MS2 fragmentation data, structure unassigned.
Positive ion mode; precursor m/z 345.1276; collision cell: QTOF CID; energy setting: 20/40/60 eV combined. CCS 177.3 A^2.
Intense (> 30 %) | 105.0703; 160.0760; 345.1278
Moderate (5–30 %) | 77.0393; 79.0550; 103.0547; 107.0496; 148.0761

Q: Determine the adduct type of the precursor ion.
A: [M+H]+
Q: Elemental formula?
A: C18H20N2O3S
Q: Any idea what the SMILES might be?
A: Cc1cccc2oc(CCNS(=O)(=O)CCc3ccccc3)nc12
